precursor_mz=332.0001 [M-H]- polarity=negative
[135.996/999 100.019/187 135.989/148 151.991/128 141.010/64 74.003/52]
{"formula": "C15H9Cl2N3O2", "name": "2-chloro-4-(4-chloro-3-cyanobenzamido)benzamide", "smiles": "N#Cc1cc(C(=O)Nc2ccc(C(N)=O)c(Cl)c2)ccc1Cl", "instrument": "Bruker timsTOF Pro 2", "collision_energy": "60 eV", "ccs": "174.1"}
